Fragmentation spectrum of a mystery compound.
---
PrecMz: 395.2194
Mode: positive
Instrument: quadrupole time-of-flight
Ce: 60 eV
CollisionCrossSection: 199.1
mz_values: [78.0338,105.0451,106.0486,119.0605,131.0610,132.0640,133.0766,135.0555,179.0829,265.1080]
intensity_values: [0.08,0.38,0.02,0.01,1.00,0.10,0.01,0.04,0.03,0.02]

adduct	[M+H]+
formula	C21H26N6O2
smiles	CC1Cc2c(C(=O)N3CCN(Cc4cn5ccccc5n4)CC3)n[nH]c2C(C)O1
